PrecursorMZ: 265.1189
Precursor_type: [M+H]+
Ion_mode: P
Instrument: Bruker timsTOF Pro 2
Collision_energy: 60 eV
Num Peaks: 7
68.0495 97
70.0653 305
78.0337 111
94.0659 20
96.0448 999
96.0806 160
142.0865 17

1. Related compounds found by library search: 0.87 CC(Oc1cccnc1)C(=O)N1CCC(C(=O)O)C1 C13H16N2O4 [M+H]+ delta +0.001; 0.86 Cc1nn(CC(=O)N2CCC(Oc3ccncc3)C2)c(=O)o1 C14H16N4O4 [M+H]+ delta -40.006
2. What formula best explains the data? C13H16N2O4
3. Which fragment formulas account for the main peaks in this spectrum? 96.0806 C6H10N+; 96.0448 C5H6NO+; 78.0337 C5H4N+; 70.0653 C4H8N+; 68.0495 C4H6N+
4. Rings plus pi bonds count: 7
5. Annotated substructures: carboxylic acid, amide, pyridine, pyrrolidine
6. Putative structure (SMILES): CC(Oc1cccnc1)C(=O)N1CCCC1C(=O)O
